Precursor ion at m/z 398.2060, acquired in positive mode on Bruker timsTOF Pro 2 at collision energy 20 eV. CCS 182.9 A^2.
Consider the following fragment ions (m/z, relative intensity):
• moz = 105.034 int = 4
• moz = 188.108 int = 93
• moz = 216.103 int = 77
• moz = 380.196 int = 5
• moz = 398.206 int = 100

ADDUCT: [M+H]+
FORMULA: C20H26F3N3O2
SMILES: CC1(C(=O)NCC2CCN(CC(F)(F)F)C2)CCCN1C(=O)c1ccccc1
